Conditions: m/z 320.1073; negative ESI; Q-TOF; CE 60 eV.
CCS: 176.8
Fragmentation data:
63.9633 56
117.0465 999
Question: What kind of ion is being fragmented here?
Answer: [M-H]-
Question: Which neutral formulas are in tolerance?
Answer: C15H19N3O3S (-0.4 ppm), C16H12FN7 (+2.4 ppm), C15H22ClF2NS (+5.0 ppm); 52 CHNOPSFCl formulas within 10 ppm
Question: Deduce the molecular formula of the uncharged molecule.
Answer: C15H19N3O3S
Question: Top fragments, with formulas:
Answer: 117.0465 C7H5N2-, 63.9633 O2S-
Question: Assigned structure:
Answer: CC(C(=O)NCC1CCS(=O)(=O)C1)n1cnc2ccccc21
